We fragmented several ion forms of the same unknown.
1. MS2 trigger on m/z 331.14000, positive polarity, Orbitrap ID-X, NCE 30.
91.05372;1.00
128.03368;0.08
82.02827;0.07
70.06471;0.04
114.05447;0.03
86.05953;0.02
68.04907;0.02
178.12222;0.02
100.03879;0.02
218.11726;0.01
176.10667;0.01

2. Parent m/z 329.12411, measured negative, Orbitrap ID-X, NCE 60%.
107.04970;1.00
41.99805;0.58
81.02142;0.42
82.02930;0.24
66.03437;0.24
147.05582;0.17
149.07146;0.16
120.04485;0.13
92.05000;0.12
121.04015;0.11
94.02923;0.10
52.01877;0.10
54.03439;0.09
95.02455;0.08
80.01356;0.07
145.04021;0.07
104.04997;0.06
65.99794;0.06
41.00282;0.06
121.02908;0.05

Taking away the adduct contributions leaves 330.1327 from 331.14000 as [M+H]+, 330.1314 from 329.12411 as [M-H]-.
FORMULA: C16H18N4O4
FRAGMENTS: from the [M-H]- precursor, 107.04970 C7H7O-; 94.02923 C5H4NO-; 82.02930 C4H4NO-; 66.03437 C4H4N-; 41.99805 CNO-
SMILES: O=C(O)Cn1cc(C(=O)N2CCC(OCc3ccccc3)C2)nn1
